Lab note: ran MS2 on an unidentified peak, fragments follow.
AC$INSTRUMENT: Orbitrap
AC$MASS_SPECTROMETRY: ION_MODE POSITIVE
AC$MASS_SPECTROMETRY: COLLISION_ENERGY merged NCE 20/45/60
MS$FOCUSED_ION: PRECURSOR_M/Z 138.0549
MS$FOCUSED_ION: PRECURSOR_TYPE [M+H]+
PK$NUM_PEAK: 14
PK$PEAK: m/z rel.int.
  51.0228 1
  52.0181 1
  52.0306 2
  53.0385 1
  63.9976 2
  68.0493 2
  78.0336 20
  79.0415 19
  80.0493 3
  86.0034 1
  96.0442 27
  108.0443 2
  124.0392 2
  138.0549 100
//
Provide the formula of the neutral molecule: C7H7NO2. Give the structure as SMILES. COC(=O)c1cccnc1. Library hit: Methyl nicotinate. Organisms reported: Annona muricata.
